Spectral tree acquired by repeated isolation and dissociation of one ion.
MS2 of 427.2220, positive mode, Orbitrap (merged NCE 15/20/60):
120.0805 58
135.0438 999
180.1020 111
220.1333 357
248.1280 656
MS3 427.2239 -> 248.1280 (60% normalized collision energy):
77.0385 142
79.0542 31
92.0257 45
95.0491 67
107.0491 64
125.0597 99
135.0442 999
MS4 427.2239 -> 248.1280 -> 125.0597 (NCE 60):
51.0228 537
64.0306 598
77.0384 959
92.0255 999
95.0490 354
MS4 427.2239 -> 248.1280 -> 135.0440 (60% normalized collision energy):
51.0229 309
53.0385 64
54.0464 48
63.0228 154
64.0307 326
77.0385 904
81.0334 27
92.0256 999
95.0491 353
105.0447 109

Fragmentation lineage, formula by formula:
C24H31N2O5+ -(C10H13NO2)-> C14H18NO3+ -(C7H9NO)-> C7H9O2+
C24H31N2O5+ -(C10H13NO2)-> C14H18NO3+ -(C6H11NO)-> C8H7O2+
Question: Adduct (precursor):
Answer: [M+H]+
Question: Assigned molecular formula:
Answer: C24H30N2O5
Question: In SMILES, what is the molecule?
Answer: COC(=O)C(Cc1ccccc1)NC(=O)C(CC(C)C)NC(=O)c1ccc(OC)cc1
